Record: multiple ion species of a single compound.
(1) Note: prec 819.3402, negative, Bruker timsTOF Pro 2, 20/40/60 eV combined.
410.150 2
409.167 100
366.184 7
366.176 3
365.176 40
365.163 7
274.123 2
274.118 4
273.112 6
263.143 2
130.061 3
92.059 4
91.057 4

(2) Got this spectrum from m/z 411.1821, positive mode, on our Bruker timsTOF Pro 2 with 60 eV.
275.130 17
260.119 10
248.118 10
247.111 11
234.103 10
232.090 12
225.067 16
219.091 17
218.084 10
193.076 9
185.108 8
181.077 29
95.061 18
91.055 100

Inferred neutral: 410.1737 from 819.3402 as [2M-H]-; 410.1748 from 411.1821 as [M+H]+
1. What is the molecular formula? C25H22N4O2
2. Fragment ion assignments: from the [2M-H]- precursor, 409.167 C25H21N4O2-; 91.057 C7H7-
3. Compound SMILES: Cn1cnc(C=C2CN(Cc3ccccc3)Cc3c2nc2ccccc2c3C(=O)O)c1
